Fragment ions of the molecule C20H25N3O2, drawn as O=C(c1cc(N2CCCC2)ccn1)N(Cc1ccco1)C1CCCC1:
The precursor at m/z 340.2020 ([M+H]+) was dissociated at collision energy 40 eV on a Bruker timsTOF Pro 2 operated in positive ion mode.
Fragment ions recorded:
81.034/100;147.092/6;258.161/6
CCS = 183.3
